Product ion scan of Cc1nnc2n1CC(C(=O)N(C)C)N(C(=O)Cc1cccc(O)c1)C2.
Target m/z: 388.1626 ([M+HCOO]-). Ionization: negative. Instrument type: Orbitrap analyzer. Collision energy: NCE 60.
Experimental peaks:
<peaks>
107.0497=1000 = C7H7O-
95.0484=428 = C4H5N3-
135.0671=399 = C6H7N4-
163.0619=390 = C7H7N4O-
208.1197=273
202.0503=220 = C11H8NO3-
133.0289=210 = C8H5O2-
109.0515=167 = C4H5N4-
44.9977=145
93.0341=111 = C6H5O-
82.0405=110 = C3H4N3-
96.0562=91 = C4H6N3-
</peaks>
